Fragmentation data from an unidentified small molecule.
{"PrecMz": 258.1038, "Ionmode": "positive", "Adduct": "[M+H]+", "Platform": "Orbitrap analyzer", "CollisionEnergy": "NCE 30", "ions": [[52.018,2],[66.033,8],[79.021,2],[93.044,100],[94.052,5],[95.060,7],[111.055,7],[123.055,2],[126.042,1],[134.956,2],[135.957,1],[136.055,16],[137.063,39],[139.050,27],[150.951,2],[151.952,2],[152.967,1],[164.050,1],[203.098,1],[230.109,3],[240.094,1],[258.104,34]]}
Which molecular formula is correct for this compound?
C14H12FN3O
Which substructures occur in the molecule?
amide, benzene ring, pyrimidine, aryl fluoride
Identify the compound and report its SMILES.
Cc1cc(C(=O)N2CCc3cc(F)ccc32)ncn1
